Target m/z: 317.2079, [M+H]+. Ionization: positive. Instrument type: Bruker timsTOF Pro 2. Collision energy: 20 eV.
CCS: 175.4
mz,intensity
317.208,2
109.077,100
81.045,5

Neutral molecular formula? C16H24N6O
Which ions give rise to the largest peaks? 109.077 C6H9N2+, 81.045 C4H5N2+
Give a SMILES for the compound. CCn1cc(CN2CCCN(C(=O)c3ccnn3C)CC2)cn1
